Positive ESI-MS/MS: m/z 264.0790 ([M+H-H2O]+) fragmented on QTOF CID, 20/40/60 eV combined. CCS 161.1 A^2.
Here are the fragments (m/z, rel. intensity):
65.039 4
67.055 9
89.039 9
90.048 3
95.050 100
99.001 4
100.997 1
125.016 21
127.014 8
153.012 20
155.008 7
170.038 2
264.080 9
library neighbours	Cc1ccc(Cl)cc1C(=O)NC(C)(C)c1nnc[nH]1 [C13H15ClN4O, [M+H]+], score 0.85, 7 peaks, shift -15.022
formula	C14H16ClNO3
fragments	153.012 C8H6ClO+; 125.016 C7H6Cl+; 95.050 C6H7O+; 89.039 C7H5+; 67.055 C5H7+
smiles	Cc1cc(Cl)cc(C(=O)NC2CCCC2C(=O)O)c1
